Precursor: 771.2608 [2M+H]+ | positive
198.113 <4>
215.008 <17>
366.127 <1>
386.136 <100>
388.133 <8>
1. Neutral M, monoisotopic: 385.1272
2. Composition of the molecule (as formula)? C17H21F2N3O3S
3. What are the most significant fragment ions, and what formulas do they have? 198.113 C10H16NO3+
4. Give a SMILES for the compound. Cn1nc(C(F)F)c2cc(C(=O)N3CCOCC4(CCOCC4)C3)sc21
5. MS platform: Bruker timsTOF Pro 2
6. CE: 40 eV
7. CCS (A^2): 255.1
